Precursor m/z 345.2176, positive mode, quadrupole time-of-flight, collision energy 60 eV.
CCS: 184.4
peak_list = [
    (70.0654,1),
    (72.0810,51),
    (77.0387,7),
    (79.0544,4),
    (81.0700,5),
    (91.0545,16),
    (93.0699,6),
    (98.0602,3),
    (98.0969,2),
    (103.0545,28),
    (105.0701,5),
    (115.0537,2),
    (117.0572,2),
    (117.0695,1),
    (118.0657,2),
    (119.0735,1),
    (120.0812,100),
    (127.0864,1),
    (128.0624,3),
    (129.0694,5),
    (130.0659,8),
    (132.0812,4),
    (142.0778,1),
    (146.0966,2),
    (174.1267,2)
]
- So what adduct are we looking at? [M+H]+
- What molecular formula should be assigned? C20H28N2O3
- Label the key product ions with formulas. 130.0659 C9H8N+, 120.0812 C8H10N+, 103.0545 C8H7+, 91.0545 C7H7+, 72.0810 C4H10N+
- Which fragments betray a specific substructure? 120.0812 = phenylalanine immonium, 91.0545 = benzyl/tropylium, 77.0387 = phenyl
- Structure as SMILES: CC(OCC1CC1)C(=O)NC(Cc1ccccc1)C(=O)N1CCCC1
